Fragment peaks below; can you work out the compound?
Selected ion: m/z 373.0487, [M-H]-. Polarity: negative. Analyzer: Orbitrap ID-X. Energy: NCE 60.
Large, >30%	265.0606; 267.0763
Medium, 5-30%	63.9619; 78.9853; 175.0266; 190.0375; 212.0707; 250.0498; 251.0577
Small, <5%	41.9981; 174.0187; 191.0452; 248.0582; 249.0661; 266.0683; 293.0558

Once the [M-H]- adduct is accounted for, M = 373.0487 + 1.0073 = 374.0560 Da.
Mass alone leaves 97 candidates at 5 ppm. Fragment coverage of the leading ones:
C12H14F4N2O5S +0.1 ppm, 99%
C9H17F2N6O2PS2 -0.1 ppm, 100%
C10H11FN8O5S +0.7 ppm, 100%
C12H15ClN6O4S -1.1 ppm, 100%
C17H14N2O6S -3.4 ppm, 100%
Candidate C17H14N2O6S preferred (-3.4 ppm, RDBE 12); candidates such as C10H11FN8O5S achieve the same coverage only with more heteroatom kinds.
Assigned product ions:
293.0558 C16H9N2O4-, loss of CH4O2S
267.0763 C15H11N2O3-, loss of C2H2O3S
265.0606 C15H9N2O3-, loss of C2H4O3S
250.0498 C15H8NO3-, loss of C2H5NO3S
249.0661 C15H9N2O2-, loss of C2H4O4S
191.0452 C9H7N2O3-, loss of C8H6O3S
78.9853 CH3O2S-, loss of C16H10N2O4
63.9619 O2S-, loss of C17H13N2O4
41.9981 CNO-, loss of C16H13NO5S; cyanate
Portions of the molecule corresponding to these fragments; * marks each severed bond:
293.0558 *Nc1cc2occ(NC=O)c(=O)c2cc1Oc1ccccc1
267.0763 *Nc1cc2occ(N*)c(=O)c2cc1Oc1ccccc1
265.0606 *Nc1cc2occ(N*)c(=O)c2cc1Oc1ccccc1
78.9853 *S(C)(=O)=O
To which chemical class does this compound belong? 1-benzopyrans
The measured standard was Iguratimod (C17H14N2O6S), SMILES CS(=O)(=O)Nc1cc2occ(NC=O)c(=O)c2cc1Oc1ccccc1.
